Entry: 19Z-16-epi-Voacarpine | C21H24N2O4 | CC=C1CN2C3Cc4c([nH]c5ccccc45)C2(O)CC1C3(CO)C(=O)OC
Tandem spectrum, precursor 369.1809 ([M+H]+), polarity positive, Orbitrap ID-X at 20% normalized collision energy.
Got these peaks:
MZ = 166.086,174.092,201.103,238.108,265.134,327.171,351.171,369.181
RA = 31,5,10,2,3,2,2,100
annotation = C9H12NO2+,C11H12NO+,C12H13N2O+,C12H16NO4+,C17H17N2O+,C19H23N2O3+,C21H23N2O3+,C21H25N2O4+
